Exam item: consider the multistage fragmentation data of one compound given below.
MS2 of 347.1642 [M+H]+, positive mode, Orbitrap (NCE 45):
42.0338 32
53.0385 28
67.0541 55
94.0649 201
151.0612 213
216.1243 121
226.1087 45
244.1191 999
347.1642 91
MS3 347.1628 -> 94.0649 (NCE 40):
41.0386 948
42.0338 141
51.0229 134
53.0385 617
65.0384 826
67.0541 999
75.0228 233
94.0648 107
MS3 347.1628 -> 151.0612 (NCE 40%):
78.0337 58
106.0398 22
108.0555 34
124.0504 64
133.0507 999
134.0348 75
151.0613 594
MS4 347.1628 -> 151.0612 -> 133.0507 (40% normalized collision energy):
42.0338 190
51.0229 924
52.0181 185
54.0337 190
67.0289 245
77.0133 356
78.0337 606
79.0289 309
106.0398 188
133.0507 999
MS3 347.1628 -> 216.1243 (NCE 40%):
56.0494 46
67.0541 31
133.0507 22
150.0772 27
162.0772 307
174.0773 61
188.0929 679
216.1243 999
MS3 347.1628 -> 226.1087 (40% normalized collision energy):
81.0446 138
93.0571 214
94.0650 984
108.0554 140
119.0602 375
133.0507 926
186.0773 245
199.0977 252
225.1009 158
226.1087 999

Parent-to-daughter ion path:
C16H23N6OS+ -(C10H15N5OS)-> C6H8N+
C16H23N6OS+ -(C5H9NOS)-> C11H14N5+
C16H23N6OS+ -(C4H11NOS)-> C12H12N5+
Molecular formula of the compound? C16H22N6OS. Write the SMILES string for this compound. Cn1ncc2c(N3CCCC(C(=O)N4CCSCC4)C3)ncnc21.
